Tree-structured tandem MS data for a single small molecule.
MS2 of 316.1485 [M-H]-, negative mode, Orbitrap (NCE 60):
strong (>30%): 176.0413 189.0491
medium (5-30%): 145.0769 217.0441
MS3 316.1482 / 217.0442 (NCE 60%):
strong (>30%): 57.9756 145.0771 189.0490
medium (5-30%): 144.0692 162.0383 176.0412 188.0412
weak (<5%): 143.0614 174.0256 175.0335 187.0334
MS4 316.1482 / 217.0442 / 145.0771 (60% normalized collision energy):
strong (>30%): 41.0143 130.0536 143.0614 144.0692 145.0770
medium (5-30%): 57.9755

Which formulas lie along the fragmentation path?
C17H22N3OS-, minus C6H13N gives C11H9N2OS-, minus C2OS gives C9H9N2-
FORMULA	C17H23N3OS
SMILES	Cc1cc2nc(SCC(=O)N3CCCCCC3)[nH]c2cc1C
